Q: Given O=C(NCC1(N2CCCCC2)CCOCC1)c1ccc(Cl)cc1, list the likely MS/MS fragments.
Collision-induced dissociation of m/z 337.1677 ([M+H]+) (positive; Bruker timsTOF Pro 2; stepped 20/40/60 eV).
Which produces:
- above 30% of base peak: 86.0966 [C5H12N+], 97.0653 [C6H9O+], 111.0000 [C6H4Cl+], 138.9952 [C7H4ClO+], 252.0792 [C13H15ClNO2+], 337.1688 [C18H26ClN2O2+]
Ion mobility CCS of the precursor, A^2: 181.4
